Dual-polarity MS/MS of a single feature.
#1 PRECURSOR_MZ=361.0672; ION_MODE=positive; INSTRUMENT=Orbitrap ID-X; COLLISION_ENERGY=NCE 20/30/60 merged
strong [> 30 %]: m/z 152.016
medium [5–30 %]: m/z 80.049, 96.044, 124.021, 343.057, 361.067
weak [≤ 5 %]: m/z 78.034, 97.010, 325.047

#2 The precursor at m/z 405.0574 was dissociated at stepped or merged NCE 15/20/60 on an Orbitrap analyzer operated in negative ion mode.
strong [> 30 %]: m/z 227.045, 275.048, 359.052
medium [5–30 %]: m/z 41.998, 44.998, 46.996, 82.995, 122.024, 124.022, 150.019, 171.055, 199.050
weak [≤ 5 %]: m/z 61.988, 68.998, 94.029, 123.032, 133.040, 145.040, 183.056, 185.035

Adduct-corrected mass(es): 360.0599 from 361.0672 as [M+H]+, 360.0592 from 405.0574 as [M+HCOO]-.
Q: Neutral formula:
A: C17H16N2O3S2
Q: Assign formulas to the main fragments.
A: from the [M+HCOO]- precursor, 359.052 C17H15N2O3S2-, 275.048 C13H11N2O3S-, 227.045 C12H7N2O3-, 199.050 C11H7N2O2-, 46.996 CH3S-
Q: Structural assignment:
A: CSc1ncccc1C(=O)NCC(O)(c1ccoc1)c1cccs1
